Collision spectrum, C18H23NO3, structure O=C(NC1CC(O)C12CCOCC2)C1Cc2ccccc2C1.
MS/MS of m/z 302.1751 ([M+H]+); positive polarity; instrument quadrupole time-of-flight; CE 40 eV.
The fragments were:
91.0547=5%
93.0704=4%
95.0858=2%
105.0704=3%
115.0546=11%
117.0703=100%
122.0968=3%
123.0809=3%
140.1075=4%
